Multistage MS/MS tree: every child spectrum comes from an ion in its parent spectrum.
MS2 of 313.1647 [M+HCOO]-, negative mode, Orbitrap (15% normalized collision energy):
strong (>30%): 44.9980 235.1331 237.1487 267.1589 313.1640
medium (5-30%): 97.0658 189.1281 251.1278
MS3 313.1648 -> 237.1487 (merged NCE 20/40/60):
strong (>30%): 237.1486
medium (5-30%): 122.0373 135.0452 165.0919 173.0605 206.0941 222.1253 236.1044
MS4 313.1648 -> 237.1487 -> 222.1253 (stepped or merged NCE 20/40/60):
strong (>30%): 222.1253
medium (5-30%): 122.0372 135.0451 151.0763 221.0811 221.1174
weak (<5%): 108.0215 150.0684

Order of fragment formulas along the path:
C16H25O6- -(C2H4O3)-> C14H21O3- -(CH3)-> C13H18O3-
Question: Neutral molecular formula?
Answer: C15H24O4
Question: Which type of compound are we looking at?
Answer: Carbonyl compounds
Question: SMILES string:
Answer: C(O)C1(O)C(C)=CC(=O)C2C(C)(C)C(O)CCC21C
Question: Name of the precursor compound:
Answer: Ustusol a
